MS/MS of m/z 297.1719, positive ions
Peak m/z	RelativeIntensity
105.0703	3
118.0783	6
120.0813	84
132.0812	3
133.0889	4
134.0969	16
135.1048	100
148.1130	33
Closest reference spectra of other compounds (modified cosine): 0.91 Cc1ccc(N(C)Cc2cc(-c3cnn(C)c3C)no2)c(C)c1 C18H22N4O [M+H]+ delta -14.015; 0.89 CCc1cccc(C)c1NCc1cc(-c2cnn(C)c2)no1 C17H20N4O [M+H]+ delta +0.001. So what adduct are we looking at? [M+H]+. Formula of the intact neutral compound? C17H20N4O. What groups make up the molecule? aniline nitrogen; benzene ring; pyrazole. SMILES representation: Cc1ccc(C)c(N(C)Cc2cc(-c3cnn(C)c3)no2)c1. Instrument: Bruker timsTOF Pro 2. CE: 40 eV. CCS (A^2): 177.1.
